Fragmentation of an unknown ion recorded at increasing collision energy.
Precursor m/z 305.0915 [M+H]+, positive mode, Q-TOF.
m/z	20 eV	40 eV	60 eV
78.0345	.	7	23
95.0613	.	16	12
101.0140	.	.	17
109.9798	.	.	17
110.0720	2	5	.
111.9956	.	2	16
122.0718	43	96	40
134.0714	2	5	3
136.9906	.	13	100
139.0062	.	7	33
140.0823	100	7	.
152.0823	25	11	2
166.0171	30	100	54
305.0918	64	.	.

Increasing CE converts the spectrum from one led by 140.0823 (C6H10N3O+) to one led by 136.9906 (C6H2ClN2+).
Question: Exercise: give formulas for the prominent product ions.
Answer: 166.0171 C7H5ClN3+, 152.0823 C7H10N3O+, 140.0823 C6H10N3O+, 139.0062 C6H4ClN2+, 136.9906 C6H2ClN2+, 122.0718 C6H8N3+, 111.9956 C5H3ClN+, 109.9798 C5HClN+
Question: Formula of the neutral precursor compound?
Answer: C13H13ClN6O
Question: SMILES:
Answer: N#Cc1nc(NCC2CCOC2c2ncn[nH]2)ccc1Cl
